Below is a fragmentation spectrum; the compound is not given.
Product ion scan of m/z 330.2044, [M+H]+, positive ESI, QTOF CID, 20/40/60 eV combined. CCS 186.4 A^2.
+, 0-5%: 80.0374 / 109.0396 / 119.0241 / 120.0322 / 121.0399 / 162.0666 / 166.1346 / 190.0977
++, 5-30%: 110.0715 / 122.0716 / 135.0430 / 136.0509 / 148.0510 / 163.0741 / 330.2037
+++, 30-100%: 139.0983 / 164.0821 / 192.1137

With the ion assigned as [M+H]+, the free molecule has mass 330.2044 - 1.0073 = 329.1971.
Filtering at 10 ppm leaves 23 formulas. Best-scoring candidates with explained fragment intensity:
C18H26F3NO +1.4 ppm, 96%
C16H23N7O +2.2 ppm, 100%
C20H27NO3 -6.0 ppm, 96%
In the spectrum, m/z 119.0241 is attributed to C6H3N2O+ from C16H23N7O, which C20H27NO3 cannot reproduce.
Highest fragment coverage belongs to C16H23N7O, which deviates by +2.2 ppm and has RDBE 9.
Main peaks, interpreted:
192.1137 C10H14N3O+, loss of C6H10N4
164.0821 C8H10N3O+, loss of C8H14N4
162.0666 C8H8N3O+, loss of C8H16N4
148.0510 C7H6N3O+, loss of C9H18N4
139.0983 C6H11N4+, loss of C10H13N3O
136.0509 C6H6N3O+, loss of C10H18N4
122.0716 C6H8N3+, loss of C10H16N4O
119.0241 C6H3N2O+, loss of C10H21N5
110.0715 C5H8N3+, loss of C11H16N4O
Matched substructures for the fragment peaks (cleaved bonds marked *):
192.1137 *C(=O)Nc1ccc(N(CC)CC)nc1
148.0510 *CNC(=O)Nc1ccc(*)nc1
139.0983 *NCc1nncn1C1CC1
136.0509 *NC(=O)Nc1ccc(*)nc1
This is 3-[(4-cyclopropyl-4H-1,2,4-triazol-3-yl)methyl]-1-[6-(diethylamino)pyridin-3-yl]urea (C16H23N7O): CCN(CC)c1ccc(NC(=O)NCc2nncn2C2CC2)cn1
